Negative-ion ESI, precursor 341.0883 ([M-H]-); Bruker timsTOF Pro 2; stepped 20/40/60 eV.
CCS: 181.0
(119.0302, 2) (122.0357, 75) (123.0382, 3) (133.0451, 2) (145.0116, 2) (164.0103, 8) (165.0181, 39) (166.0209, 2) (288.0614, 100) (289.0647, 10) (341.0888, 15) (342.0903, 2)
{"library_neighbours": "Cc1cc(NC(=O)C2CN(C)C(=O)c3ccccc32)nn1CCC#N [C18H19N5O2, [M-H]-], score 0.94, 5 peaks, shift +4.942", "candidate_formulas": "C17H15FN4OS (+1.5 ppm), C10H18F4O8 (+5.3 ppm), C18H24Cl2S (-5.8 ppm), C10H12F2N10S (+6.0 ppm); 90 CHNOPSFCl formulas within 10 ppm", "formula": "C17H15FN4OS", "precursor_ion": "C17H14FN4OS-", "fragments": "288.0614 C14H11FN3OS-, 165.0181 C9H6FS-, 164.0103 C9H5FS-, 122.0357 C5H4N3O-", "rdbe": "12", "smiles": "c1c(C)nn(CCC#N)c1NC(=O)c1sc2ccc(F)cc2c1C"}
